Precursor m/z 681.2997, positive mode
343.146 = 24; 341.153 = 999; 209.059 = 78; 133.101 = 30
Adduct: [2M+H]+
Neutral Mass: 340.1457
Formula: C16H24N2O4S
Fragments: 341.153 C16H25N2O4S+, 209.059 C6H13N2O4S+
Groups: carboxylic acid, sulfonamide, benzene ring, piperidine
Smiles: CCCC(NS(=O)(=O)N1CCC(C(=O)O)CC1)c1ccccc1
Instrument: Bruker timsTOF Pro 2
Collision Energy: 20 eV
Ccs: 249.0
